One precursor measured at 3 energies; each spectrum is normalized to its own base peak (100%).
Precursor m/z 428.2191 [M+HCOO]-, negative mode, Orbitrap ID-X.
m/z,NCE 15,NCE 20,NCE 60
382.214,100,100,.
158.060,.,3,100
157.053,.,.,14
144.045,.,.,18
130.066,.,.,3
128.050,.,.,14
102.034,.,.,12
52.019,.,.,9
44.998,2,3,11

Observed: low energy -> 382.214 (C22H28N3O3-) base peak; high energy -> 158.060 (C10H8NO-) base peak.
Which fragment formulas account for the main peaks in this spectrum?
382.214 C22H28N3O3-; 158.060 C10H8NO-; 157.053 C10H7NO-; 144.045 C9H6NO-; 128.050 C9H6N-
Composition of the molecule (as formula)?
C22H29N3O3
Proposed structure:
O1CCN(C2(CNC(=O)Cn3ccc(=O)c4ccccc43)CCCCC2)CC1
